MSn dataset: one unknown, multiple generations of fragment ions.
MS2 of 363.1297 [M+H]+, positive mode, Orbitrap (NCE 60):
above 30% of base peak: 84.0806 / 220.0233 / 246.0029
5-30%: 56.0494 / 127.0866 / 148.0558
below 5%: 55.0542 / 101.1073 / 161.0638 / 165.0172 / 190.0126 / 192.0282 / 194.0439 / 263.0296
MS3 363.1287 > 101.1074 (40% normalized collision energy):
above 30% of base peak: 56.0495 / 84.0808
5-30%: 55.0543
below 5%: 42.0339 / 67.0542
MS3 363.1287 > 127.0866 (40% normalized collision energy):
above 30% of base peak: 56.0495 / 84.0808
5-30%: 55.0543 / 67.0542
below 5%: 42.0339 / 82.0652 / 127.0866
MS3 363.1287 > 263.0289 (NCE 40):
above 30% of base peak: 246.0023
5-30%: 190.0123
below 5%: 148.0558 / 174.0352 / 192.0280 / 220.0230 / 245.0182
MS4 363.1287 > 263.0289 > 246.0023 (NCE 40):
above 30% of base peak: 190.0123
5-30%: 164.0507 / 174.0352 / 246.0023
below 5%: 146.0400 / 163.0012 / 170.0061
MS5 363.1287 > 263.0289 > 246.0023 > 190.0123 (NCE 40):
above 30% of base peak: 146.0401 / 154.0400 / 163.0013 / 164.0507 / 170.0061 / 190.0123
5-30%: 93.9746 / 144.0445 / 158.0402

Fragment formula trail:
C17H20FN4O2S+ -(C12H7FN2O2S)-> C5H13N2+
C17H20FN4O2S+ -(C11H9FN2OS)-> C6H11N2O+
C17H20FN4O2S+ -(C5H12N2)-> C12H8FN2O2S+ -(H3N)-> C12H5FNO2S+ -(C2O2)-> C10H5FNS+
Give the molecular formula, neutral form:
C17H19FN4O2S
Report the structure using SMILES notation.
NC(=O)Nc1cc(-c2cccc(F)c2)sc1C(=O)NC1CCCNC1
